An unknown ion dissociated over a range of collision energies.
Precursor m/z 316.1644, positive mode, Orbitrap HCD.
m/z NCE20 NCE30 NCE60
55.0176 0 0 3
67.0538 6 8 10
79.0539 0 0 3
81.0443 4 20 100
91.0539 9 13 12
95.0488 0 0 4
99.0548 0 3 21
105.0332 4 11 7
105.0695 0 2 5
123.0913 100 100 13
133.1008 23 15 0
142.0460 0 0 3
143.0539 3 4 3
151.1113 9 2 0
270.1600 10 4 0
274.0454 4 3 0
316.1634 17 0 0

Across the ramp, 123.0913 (C7H11N2+) is the base peak at the low end and 81.0443 (C4H5N2+) at the high end.
So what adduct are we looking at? [M+H]+
Annotate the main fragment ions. 270.1600 C16H20N3O+, 123.0913 C7H11N2+, 105.0332 C7H5O+, 91.0539 C7H7+, 81.0443 C4H5N2+
Composition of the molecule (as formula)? C17H21N3O3
Give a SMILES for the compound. c12ccccc1C(C(=O)O)N(Cc1ccn(C(C)C)n1)CCO2
